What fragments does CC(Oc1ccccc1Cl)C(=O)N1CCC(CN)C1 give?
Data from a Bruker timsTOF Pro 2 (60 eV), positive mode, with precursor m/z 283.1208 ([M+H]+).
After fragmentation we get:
strong (>30%): 82.066 [C5H8N+] 91.055 [C7H7+] 111.000 [C6H4Cl+]
medium (5-30%): 68.050 [C4H6N+] 70.065 [C4H8N+] 75.024 [C6H3+] 83.074 [C5H9N+] 96.082 [C6H10N+] 119.050 [C8H7O+] 120.057
weak (<5%): 94.041 98.098 [C6H12N+] 125.016 [C7H6Cl+] 126.092 [C7H12NO+] 137.017 [C8H6Cl+] 155.026 [C8H8ClO+]
CCS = 161.1
